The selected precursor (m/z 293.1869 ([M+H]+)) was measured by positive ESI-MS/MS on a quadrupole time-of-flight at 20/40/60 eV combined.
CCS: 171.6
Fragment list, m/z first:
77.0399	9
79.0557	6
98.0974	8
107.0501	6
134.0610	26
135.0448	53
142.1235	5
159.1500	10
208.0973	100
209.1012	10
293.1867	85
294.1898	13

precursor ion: C16H25N2O3+
neutral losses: C5H11N (piperidine) to 208.0973
formula: C16H24N2O3
smiles: Cc1cccc(C(=O)NC(CO)CN2CCCCC2)c1O
name: 2-hydroxy-N-[1-hydroxy-3-(piperidin-1-yl)propan-2-yl]-3-methylbenzamide
